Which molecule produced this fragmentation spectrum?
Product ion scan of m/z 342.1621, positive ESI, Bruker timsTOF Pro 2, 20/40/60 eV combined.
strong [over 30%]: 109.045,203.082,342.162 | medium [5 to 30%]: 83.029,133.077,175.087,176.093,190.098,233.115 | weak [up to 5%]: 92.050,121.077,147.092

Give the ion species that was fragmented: [M+H]+
Based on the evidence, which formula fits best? C19H20FN3O2
Q: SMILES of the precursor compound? CN(Cc1ccccc1F)C(=O)c1ccc2c(c1)NC(=O)CCN2C
